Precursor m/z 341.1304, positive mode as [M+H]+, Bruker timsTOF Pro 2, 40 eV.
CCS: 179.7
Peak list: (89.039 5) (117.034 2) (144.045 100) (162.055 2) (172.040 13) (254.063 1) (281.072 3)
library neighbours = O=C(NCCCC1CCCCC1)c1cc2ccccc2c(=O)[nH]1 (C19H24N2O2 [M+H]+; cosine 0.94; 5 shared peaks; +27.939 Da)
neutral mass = 340.1223
formula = C19H17FN2O3
fragments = 281.072 C16H10FN2O2+, 144.045 C9H6NO+
groups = amide, benzene ring, pyridine, aryl fluoride
smiles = CC(C)Oc1ccc(F)cc1NC(=O)c1cc2ccccc2c(=O)[nH]1
